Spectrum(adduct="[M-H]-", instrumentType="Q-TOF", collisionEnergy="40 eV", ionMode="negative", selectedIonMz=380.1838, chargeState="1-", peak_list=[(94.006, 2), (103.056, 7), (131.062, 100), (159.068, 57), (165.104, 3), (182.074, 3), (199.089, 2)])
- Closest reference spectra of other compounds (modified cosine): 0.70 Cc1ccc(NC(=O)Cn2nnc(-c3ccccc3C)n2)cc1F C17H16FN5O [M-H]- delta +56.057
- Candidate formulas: C19H23N7O2 (-0.6 ppm), C16H32NO7P (-1.5 ppm), C12H28F4N5O2P (-1.6 ppm), C18H33ClFNO2S (+1.6 ppm), C16H32FN3O2S2 (-2.4 ppm); 58 CHNOPSFCl formulas within 10 ppm
- Formula: C19H23N7O2
- Unsaturation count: 12
- Which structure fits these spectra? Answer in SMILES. Cc1ccc(-c2nnn(Cc3nc(CC(=O)NC4CCCCC4)no3)n2)cc1
- What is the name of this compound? N-cyclohexyl-2-(5-{[5-(4-methylphenyl)-2H-1,2,3,4-tetrazol-2-yl]methyl}-1,2,4-oxadiazol-3-yl)acetamide
